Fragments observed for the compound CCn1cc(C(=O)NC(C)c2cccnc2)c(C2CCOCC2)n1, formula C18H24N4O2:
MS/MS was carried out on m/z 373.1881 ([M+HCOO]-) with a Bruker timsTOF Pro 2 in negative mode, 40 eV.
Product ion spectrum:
# over 30%
327.1821
# 5 to 30%
78.0337,132.0324,147.0563
# up to 5%
151.0887,179.1182,248.1402,312.1595
